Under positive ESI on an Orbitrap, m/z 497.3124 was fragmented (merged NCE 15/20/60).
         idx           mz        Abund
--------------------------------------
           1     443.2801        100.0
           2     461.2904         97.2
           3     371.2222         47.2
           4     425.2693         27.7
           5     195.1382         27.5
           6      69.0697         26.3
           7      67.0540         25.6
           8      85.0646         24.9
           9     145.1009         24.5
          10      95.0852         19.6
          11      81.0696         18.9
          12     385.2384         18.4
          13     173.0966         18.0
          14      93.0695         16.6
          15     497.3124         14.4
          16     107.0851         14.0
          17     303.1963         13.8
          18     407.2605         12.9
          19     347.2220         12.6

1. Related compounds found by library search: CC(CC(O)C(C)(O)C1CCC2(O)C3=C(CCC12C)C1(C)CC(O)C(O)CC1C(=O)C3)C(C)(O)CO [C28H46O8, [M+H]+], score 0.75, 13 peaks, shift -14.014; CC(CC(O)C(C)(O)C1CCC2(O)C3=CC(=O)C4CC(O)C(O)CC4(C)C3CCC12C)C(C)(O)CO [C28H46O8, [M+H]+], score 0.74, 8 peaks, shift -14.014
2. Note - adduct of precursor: [M+H]+
3. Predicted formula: C27H44O8
4. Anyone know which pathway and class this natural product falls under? Terpenoids > Steroids
5. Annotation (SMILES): CC(O)(CO)CCC(O)C(C)(O)C1CCC2(O)C3=CC(=O)C4CC(O)C(O)CC4(C)C3CCC12C
